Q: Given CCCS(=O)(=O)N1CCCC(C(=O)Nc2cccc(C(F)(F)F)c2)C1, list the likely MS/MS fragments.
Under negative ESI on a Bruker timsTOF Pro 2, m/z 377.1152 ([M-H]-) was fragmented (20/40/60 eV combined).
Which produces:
271.1073	999
160.0383	647
377.1158	539
148.0442	113
104.9897	29
